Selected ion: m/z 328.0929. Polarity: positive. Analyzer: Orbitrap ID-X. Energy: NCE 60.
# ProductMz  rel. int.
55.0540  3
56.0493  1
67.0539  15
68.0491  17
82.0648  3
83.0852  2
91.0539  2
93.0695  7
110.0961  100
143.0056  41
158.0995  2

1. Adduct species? [M+H]+
2. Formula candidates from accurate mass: C16H13N3O5 (+0.3 ppm), C16H19ClFNOS (-1.1 ppm), C11H14ClN7O3 (+2.9 ppm); 36 CHNOPSFCl formulas within 5 ppm
3. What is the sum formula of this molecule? C16H19ClFNOS
4. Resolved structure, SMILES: C1CC2CC(SC)CC1N2C(=O)Cc1c(F)cccc1Cl
